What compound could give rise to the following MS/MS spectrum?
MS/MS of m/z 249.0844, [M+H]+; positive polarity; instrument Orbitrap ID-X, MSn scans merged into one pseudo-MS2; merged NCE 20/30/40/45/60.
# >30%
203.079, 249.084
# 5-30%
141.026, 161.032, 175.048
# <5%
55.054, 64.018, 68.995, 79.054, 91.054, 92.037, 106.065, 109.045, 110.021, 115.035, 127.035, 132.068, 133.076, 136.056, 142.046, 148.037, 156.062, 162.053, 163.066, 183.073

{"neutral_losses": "CH2O2 (formic acid (or H2O + CO)) to 203.079", "formula": "C10H11F3N2O2", "smiles": "O=C(O)Cn1nc(C(F)(F)F)c2c1CCCC2"}
